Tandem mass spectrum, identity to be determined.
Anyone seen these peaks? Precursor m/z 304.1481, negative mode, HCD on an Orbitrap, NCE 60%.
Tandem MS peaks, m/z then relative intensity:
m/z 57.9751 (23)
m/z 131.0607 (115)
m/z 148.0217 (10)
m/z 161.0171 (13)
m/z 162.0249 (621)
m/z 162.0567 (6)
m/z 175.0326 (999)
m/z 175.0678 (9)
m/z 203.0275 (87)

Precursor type [M-H]-; M(neutral) = 304.1481 + 1.0073 = 305.1554 Da.
How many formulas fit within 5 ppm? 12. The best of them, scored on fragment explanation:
C15H25ClFNO2 -1.3 ppm, 91%
C16H23N3OS -2.6 ppm, 99%
C10H22F3N3O4 -2.8 ppm, 92%
Consensus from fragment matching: C16H23N3OS (-2.6 ppm error, RDBE 7).
Given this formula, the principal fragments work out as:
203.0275 C10H7N2OS-, loss of C6H15N
175.0326 C9H7N2S-, loss of C7H15NO
162.0249 C8H6N2S-, loss of C8H16NO
131.0607 C8H7N2-, loss of C8H15NOS
Which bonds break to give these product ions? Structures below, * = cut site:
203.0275 *C(=O)CSc1nc2ccc(C)cc2[nH]1
175.0326 *CSc1nc2ccc(C)cc2[nH]1
162.0249 *Sc1nc2ccc(C)cc2[nH]1
131.0607 *c1nc2ccc(C)cc2[nH]1
Annotation: Cc1ccc2nc(SCC(=O)N(C(C)C)C(C)C)[nH]c2c1, C16H23N3OS
